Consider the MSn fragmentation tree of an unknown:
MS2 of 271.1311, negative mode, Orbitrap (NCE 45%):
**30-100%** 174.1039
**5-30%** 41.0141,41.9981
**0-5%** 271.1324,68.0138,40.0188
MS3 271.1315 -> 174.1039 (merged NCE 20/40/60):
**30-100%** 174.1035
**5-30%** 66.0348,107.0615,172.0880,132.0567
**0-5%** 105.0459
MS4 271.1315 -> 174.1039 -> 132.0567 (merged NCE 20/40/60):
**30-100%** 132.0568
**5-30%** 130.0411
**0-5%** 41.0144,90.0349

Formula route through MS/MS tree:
C13H15N6O- -(C3H3N3O)-> C10H12N3- -(C3H6)-> C7H6N3-
What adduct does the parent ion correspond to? [M-H]-
Based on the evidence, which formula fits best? C13H16N6O
Resolved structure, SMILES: O=c1[nH]nc(CNc2nc(C3CC3)nc3c2CCC3)[nH]1
